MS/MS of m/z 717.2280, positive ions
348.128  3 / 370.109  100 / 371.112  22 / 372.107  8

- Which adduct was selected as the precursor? [2M+Na]+
- Molecular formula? C18H21NO4S
- Assign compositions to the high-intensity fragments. 370.109 C18H21NNaO4S+
- Instrument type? Bruker timsTOF Pro 2
- Energy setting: 20 eV
- Collision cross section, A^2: 284.9
